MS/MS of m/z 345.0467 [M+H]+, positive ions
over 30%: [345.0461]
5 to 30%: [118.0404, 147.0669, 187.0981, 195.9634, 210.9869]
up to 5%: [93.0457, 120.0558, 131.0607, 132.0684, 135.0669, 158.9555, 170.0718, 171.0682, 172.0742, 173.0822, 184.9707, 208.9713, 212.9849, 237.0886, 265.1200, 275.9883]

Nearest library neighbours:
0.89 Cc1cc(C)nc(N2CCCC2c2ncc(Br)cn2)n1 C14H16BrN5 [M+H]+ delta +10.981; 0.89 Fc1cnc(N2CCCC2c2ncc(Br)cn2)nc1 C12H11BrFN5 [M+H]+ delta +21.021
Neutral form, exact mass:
344.0385
State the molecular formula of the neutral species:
C14H13BrN6
Rings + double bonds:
11
Structure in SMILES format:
c12cc[nH]c1ncnc2N1CCCC1c1ncc(Br)cn1
MS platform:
Bruker timsTOF Pro 2
Energy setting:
stepped 20/40/60 eV
CCS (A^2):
168.2
